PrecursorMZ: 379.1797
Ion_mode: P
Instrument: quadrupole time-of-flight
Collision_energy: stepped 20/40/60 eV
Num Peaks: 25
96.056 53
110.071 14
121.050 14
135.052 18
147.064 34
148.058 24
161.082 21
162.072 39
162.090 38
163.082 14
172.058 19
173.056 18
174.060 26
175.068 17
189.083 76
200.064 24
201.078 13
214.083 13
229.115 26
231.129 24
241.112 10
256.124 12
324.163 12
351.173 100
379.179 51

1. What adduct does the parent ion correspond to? [M+H]+
2. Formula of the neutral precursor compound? C19H19FN8
3. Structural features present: aniline nitrogen, benzene ring, pyrazole, aryl fluoride
4. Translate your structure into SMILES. CC1(C)Cc2c(cnn2-c2ccc(F)cc2)CN(c2nccn3nnnc23)C1
